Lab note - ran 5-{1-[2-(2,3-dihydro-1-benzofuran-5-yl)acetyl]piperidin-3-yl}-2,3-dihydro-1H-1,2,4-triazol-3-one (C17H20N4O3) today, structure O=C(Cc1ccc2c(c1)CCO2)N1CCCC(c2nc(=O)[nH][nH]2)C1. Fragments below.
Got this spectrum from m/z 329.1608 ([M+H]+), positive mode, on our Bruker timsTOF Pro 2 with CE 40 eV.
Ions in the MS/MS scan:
(133.066;100) "C9H9O+"
(140.082;73) "C6H10N3O+"
(169.109;46) "C7H13N4O+"
(105.070;11) "C8H9+"
(138.068;6) "C6H8N3O+"
(126.067;3) "C5H8N3O+"
(70.067;2)
